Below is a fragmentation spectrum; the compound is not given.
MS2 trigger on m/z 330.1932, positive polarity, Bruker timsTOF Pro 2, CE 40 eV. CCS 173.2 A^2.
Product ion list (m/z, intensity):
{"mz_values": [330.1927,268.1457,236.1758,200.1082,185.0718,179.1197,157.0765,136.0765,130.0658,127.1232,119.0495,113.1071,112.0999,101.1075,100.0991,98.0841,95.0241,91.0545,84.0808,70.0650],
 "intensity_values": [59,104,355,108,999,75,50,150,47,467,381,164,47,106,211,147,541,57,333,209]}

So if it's [M+H]+, the molecule itself is 330.1932 - 1.0073 = 329.1859 Da.
A 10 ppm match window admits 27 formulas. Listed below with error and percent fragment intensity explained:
C17H23N5O2 +2.3 ppm, 100%
C12H24ClN9 +4.9 ppm, 96%
C12H21F2N9 -8.7 ppm, 86%
C17H23N5O2 (+2.3 ppm, RDBE 9) gives the best fit to the product ions.
Consistent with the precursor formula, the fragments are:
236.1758 C13H22N3O+, loss of C4H2N2O
185.0718 C11H9N2O+, loss of C6H15N3O
127.1232 C7H15N2+, loss of C10H9N3O2
119.0495 C8H7O+, loss of C9H17N5O
100.0991 C5H12N2+, loss of C12H12N3O2
95.0241 C4H3N2O+, loss of C13H21N3O
84.0808 C5H10N+, loss of C12H14N4O2
Observed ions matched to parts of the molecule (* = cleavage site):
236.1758 *Nc1ccc(OCCN2CCN(C)CC2)cc1
127.1232 *CCN1CCN(C)CC1
119.0495 *CCOc1ccc(*)cc1
100.0991 *N1CCN(C)CC1
Assigned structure CN1CCN(CCOc2ccc(NC(=O)c3cnc[nH]3)cc2)CC1; molecular formula C17H23N5O2.
